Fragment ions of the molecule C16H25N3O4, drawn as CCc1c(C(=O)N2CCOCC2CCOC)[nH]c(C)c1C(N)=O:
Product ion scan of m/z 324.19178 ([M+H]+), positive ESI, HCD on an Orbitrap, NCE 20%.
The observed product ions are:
146.11746 100
114.05478 8
179.08170 7
172.09692 3
